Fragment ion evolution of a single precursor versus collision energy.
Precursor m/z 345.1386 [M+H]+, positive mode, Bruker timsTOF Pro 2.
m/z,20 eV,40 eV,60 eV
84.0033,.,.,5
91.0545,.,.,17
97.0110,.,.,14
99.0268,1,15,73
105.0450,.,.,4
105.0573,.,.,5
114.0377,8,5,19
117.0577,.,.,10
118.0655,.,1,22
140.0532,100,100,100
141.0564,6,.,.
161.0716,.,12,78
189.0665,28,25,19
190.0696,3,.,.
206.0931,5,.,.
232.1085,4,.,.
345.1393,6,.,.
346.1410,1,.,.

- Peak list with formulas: 189.0665 C10H9N2O2+, 161.0716 C9H9N2O+, 140.0532 C7H10NS+, 118.0655 C8H8N+, 117.0577 C8H7N+, 114.0377 C5H8NS+, 97.0110 C5H5S+
- State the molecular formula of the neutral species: C17H20N4O2S
- Enter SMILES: Cc1nc(C)c(C(C)NC(=O)c2cccc(N3CCNC3=O)c2)s1
